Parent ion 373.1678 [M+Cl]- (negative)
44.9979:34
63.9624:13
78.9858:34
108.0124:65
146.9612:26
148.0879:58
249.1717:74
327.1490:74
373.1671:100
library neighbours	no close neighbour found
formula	C21H26N2O2
precursor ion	C21H26ClN2O2-
groups	amide; benzene ring; pyridine
smiles	C1CC(C(NC(=O)CCc2ccccc2C)c2cccnc2)CCO1
instrument	Orbitrap ID-X, MSn scans merged into one pseudo-MS2
collision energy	merged NCE 15/20/40/60
